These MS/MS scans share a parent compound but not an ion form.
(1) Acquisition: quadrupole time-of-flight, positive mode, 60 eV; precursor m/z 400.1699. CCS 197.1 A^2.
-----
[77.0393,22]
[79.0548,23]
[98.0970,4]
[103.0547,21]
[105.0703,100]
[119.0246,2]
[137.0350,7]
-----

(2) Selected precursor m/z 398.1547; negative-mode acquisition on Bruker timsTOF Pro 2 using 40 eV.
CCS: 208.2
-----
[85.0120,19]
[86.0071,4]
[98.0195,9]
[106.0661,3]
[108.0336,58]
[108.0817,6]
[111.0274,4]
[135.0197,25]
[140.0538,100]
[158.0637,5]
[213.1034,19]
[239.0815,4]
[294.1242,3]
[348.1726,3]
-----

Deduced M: 399.1626 from 400.1699 as [M+H]+; 399.1620 from 398.1547 as [M-H]-.
Suggest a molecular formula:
C21H25N3O3S
Fragment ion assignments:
from the [M+H]+ precursor, 137.0350 C6H5N2O2+; 105.0703 C8H9+; 103.0547 C8H7+; 79.0548 C6H7+; 77.0393 C6H5+
Can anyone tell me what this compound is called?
9-oxo-N-[6-(2-phenylethoxy)pyridin-3-yl]-9lambda4-thia-3-azabicyclo[4.2.1]nonane-3-carboxamide
Resolved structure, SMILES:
O=C(Nc1ccc(OCCc2ccccc2)nc1)N1CCC2CCC(C1)S2=O
